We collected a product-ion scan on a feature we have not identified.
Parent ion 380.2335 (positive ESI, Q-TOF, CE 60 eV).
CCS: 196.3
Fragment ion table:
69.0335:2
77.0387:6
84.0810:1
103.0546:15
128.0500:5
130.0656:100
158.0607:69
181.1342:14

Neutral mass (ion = [M+H]+): 380.2335 - 1.0073 = 379.2262 Da.
Tolerance 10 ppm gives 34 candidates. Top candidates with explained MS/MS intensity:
C23H29N3O2 +0.6 ppm, 100%
C20H30FN3O3 -2.4 ppm, 100%
C16H26FN9O +4.7 ppm, 100%
C20H33N3O2S -8.2 ppm, 100%
Candidate C23H29N3O2 preferred (+0.6 ppm, RDBE 11); candidates such as C20H30FN3O3 achieve the same coverage only with more heteroatom kinds.
Formulas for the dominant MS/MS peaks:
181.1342 C10H17N2O+, loss of C13H13NO
158.0607 C10H8NO+, loss of C13H22N2O
130.0656 C9H8N+, loss of C14H22N2O2
128.0500 C9H6N+, loss of C14H24N2O2
77.0387 C6H5+, loss of C17H25N3O2; phenyl
Which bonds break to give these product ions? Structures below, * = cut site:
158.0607 *C(=O)c1ccc2ccn(C)c2c1
130.0656 *c1ccc2ccn(C)c2c1
128.0500 *c1ccc2ccn(C)c2c1
The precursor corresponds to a C23H29N3O2 species with structure Cn1ccc2ccc(C(=O)N3CCC(C4CCN(C(=O)C5CC5)CC4)C3)cc21.
